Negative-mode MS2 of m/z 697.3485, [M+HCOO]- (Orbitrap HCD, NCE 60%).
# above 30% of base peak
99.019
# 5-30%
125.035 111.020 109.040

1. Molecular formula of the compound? C25H44N14O7
2. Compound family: Carboxylic acids and derivatives / Amino acids, peptides, and analogues
3. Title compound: Capreomycin IB
4. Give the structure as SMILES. CC1NC(=O)C(N)CNC(=O)C(C2CCN=C(N)N2)NC(=O)C(=CNC(N)=O)NC(=O)C(CNC(=O)CC(N)CCCN)NC1=O
